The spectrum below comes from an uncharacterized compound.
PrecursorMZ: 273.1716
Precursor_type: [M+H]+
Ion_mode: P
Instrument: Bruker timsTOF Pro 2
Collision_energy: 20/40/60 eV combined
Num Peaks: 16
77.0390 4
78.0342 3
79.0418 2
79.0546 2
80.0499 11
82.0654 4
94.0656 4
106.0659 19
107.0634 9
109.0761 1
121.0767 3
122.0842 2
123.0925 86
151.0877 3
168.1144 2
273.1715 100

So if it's [M+H]+, the molecule itself is 273.1716 - 1.0073 = 272.1643 Da.
The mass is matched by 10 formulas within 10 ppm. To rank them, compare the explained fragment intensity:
C12H21FN4O2 -1.9 ppm, 92%
C15H20N4O +2.2 ppm, 92%
C13H25N2O2P -3.8 ppm, 90%
C8H17FN10 +7.9 ppm, 90%
C14H25ClN2O -4.5 ppm, 70%
C15H20N4O or C12H21FN4O2? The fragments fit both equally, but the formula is C15H20N4O (+2.2 ppm, RDBE 8).
The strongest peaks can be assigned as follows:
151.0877 C8H11N2O+, loss of C7H10N2
123.0925 C7H11N2+, loss of C8H10N2O
121.0767 C7H9N2+, loss of C8H12N2O
106.0659 C7H8N+, loss of C8H13N3O
94.0656 C6H8N+, loss of C9H13N3O
80.0499 C5H6N+, loss of C10H15N3O
77.0390 C6H5+, loss of C9H16N4O
Likely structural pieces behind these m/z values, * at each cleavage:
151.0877 *C(=O)Cc1c(C)nn(C)c1C
123.0925 *Cc1c(C)nn(C)c1C
121.0767 *NC(C)c1ccncc1
106.0659 *C(C)c1ccncc1
Matched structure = N-[1-(pyridin-4-yl)ethyl]-2-(1,3,5-trimethyl-1H-pyrazol-4-yl)acetamide, C15H20N4O, Cc1nn(C)c(C)c1CC(=O)NC(C)c1ccncc1
